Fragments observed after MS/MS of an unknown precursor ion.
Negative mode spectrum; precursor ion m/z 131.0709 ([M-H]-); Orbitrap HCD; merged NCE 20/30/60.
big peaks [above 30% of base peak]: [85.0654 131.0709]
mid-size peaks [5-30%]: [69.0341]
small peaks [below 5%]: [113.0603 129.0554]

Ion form [M-H]-; neutral M computed as 131.0709 + 1.0073 = 132.0782.
Just C6H12O3 matches inside 5 ppm; mass error -3.5 ppm, RDBE 1.
Breaking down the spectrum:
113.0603 C6H9O2-, loss of water (H2O)
85.0654 C5H9O-, loss of formic acid (or H2O + CO) (CH2O2)
69.0341 C4H5O-, loss of C2H6O2
Substructures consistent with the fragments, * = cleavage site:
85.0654 *C(O)CC(C)C
Annotated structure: (R)-2-Hydroxy-4-methylpentanoic acid (C6H12O3), CC(C)CC(O)C(=O)O
Organisms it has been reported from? Homo sapiens, Annona muricata
